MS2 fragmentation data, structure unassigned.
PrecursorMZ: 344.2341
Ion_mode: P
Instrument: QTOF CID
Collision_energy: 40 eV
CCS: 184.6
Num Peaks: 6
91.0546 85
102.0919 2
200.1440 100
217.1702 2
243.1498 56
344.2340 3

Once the [M+H]+ adduct is accounted for, M = 344.2341 - 1.0073 = 343.2268 Da.
There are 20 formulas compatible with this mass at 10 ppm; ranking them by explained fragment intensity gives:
C20H29N3O2 +2.5 ppm, 100%
C13H26FN9O +7.0 ppm, 100%
C25H29N -9.3 ppm, 75%
Tie-break: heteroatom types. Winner C20H29N3O2 (+2.5 ppm, RDBE 8); runner-up C13H26FN9O needs more element kinds.
Given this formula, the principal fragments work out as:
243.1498 C15H19N2O+, loss of C5H11NO
200.1440 C14H18N+, loss of C6H12N2O2
91.0546 C7H7+, loss of C13H23N3O2; benzyl/tropylium
Likely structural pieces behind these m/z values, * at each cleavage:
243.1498 *C(=O)NC1CC2CCC(C1)N2Cc1ccccc1
200.1440 *C1CC2CCC(C1)N2Cc1ccccc1
91.0546 *Cc1ccccc1
The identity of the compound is O=C(NCC1CCCO1)NC1CC2CCC(C1)N2Cc1ccccc1, formula C20H29N3O2.
